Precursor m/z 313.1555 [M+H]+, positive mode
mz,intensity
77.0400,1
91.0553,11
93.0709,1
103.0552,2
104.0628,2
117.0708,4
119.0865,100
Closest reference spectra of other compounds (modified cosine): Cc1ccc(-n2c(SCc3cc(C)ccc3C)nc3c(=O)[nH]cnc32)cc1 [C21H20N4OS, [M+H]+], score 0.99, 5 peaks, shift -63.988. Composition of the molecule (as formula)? C18H20N2O3. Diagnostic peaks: 91.0553 = benzyl/tropylium. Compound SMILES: Cc1ccc(C)c(CN(C)C(=O)c2ccc(C(=O)O)c(C)n2)c1. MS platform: Bruker timsTOF Pro 2. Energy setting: 40 eV. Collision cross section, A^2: 252.0.
